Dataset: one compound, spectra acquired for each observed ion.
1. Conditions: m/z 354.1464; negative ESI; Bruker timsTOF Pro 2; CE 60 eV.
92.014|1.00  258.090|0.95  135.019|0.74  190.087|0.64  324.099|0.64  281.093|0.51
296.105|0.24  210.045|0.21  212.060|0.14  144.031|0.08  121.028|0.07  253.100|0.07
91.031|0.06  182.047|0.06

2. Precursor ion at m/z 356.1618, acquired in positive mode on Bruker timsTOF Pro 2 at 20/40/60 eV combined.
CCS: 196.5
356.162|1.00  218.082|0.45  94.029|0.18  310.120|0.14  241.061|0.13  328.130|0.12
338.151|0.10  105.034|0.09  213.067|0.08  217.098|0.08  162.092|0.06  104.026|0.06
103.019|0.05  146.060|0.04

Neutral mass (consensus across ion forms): 355.1537 from 354.1464 as [M-H]-; 355.1545 from 356.1618 as [M+H]+
Identify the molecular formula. C19H21N3O4. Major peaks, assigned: from the [M-H]- precursor, 324.099 C17H14N3O4-; 281.093 C16H13N2O3-; 190.087 C11H12NO2-; 135.019 C6H3N2O2-; 92.014 C5H2NO-. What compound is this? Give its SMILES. CCOc1cccc(NC(=O)c2ccc(C(=O)N3CCOCC3)cc2)n1.
